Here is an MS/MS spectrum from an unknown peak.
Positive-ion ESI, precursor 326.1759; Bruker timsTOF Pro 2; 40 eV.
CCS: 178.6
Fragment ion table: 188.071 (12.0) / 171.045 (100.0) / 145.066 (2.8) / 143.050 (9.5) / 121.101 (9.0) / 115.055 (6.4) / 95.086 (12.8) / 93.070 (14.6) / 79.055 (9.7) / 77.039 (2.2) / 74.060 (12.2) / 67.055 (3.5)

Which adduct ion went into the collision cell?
[M+H]+
State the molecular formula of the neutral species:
C20H23NO3
What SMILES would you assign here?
C1C(NC(=O)c2ccc3ccccc3c2O)CCOC12CCCC2
Can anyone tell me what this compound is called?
1-hydroxy-N-{6-oxaspiro[4.5]decan-9-yl}naphthalene-2-carboxamide
